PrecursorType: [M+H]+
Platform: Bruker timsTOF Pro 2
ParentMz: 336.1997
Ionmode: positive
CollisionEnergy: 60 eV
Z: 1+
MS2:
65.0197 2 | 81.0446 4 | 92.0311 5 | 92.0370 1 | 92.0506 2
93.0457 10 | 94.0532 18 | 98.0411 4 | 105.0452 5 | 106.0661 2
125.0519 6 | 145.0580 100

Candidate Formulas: C17H23F2N5 (+0.8 ppm), C16H27F2NO4 (+4.8 ppm), C11H25F4N5O2 (-6.0 ppm), C16H31Cl2N3 (+8.7 ppm); 22 CHNOPSFCl formulas within 10 ppm
Formula: C17H23F2N5
Precursor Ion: C17H24F2N5+
Smiles: Cc1cccc(NCC2CCN(Cc3cnn(CC(F)F)c3)C2)n1
